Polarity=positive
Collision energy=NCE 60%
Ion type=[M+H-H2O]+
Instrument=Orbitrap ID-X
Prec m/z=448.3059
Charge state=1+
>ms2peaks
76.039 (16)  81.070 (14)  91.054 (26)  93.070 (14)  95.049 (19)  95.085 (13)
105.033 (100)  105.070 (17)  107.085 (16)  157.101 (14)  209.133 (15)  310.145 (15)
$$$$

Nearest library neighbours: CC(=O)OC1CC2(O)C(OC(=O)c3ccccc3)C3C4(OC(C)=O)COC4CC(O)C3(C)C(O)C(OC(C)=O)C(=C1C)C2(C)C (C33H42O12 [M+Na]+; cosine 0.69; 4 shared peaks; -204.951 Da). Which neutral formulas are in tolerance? C22H39F4N5O (+0.2 ppm), C26H43NO6 (+0.3 ppm), C18H41FN9O2P (-2.8 ppm); 21 CHNOPSFCl formulas within 5 ppm. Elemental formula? C26H43NO6. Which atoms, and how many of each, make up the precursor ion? C26H42NO5+. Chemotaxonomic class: Steroids and steroid derivatives / Bile acids, alcohols and derivatives. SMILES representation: CC(CCC(=O)NCC(=O)O)C1CCC2C3C(O)CC4CC(O)CCC4(C)C3CC(O)C12C. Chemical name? Glycocholic acid. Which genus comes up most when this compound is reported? Homo.
